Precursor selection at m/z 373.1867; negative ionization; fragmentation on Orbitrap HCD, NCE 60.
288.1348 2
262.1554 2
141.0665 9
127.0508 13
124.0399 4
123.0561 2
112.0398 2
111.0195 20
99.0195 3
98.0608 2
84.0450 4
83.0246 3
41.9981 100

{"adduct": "[M-H]-", "neutral_mass": "374.1954", "formula": "C19H26N4O4", "fragments": "127.0508 C5H7N2O2-, 111.0195 C4H3N2O2-, 41.9981 CNO-", "smiles": "COc1ccccc1N1CCC(NC(=O)CN2C(=O)NC(C)(C)C2=O)CC1"}
